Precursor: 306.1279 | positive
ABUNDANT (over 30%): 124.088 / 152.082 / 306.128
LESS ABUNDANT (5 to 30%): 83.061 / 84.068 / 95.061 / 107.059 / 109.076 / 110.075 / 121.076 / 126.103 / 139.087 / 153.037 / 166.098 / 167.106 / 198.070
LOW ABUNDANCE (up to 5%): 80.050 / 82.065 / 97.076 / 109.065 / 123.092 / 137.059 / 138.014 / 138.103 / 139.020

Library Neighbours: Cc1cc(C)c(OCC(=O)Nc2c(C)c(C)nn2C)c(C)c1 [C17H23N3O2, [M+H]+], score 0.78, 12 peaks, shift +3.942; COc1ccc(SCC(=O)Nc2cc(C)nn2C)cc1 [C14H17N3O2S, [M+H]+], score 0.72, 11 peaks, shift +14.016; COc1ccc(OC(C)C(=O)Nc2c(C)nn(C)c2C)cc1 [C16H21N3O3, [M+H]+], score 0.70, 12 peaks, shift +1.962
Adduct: [M+H]+
Neutral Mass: 305.1198
Candidate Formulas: C11H22ClF2NO4 (+0.3 ppm), C15H19N3O2S (+2.7 ppm), C7H15F4N7O2 (-5.6 ppm), C12H15N7O3 (-9.9 ppm); 40 CHNOPSFCl formulas within 10 ppm
Formula: C15H19N3O2S
Precursor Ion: C15H20N3O2S+
Fragments: 198.070 C8H12N3OS+, 166.098 C8H12N3O+, 153.037 C8H9OS+, 152.082 C7H10N3O+, 126.103 C6H12N3+, 124.088 C6H10N3+, 109.076 C6H9N2+, 95.061 C5H7N2+
Smiles: COc1ccc(SCC(=O)Nc2c(C)nn(C)c2C)cc1
Instrument: Bruker timsTOF Pro 2
Collision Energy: 20/40/60 eV combined
Ccs: 175.0
